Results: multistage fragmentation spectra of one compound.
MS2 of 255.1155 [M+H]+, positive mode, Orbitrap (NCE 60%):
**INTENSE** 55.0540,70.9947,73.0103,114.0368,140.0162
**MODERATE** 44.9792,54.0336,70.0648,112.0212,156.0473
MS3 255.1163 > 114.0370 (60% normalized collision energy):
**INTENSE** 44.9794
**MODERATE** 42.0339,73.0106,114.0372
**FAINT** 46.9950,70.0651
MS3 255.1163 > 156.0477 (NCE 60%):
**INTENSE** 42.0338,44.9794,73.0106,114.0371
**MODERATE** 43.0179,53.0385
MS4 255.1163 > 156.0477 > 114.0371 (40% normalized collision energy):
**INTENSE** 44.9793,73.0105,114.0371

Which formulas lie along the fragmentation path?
C12H19N2O2S+ -(C7H11NO2)-> C5H8NS+
FORMULA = C12H18N2O2S
SMILES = Cc1nc(C)c(C(=O)N(CCO)C2CCC2)s1
